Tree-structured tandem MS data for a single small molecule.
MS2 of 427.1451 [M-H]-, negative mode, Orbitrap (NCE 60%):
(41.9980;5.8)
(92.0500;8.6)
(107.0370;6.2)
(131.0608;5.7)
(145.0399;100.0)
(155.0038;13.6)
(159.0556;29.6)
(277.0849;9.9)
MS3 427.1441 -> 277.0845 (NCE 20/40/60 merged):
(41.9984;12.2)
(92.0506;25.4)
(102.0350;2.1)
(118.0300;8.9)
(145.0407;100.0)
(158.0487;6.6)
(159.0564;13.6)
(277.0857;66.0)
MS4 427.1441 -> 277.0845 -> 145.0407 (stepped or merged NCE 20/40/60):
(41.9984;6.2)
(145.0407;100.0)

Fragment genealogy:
C21H23N4O4S- -(C5H12NO2S)-> C16H11N3O2- -(C8H6NO)-> C8H5N2O-
{"formula": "C21H24N4O4S", "smiles": "CCCCN(C)S(=O)(=O)c1ccc(NC(=O)Cn2cnc3ccccc3c2=O)cc1"}
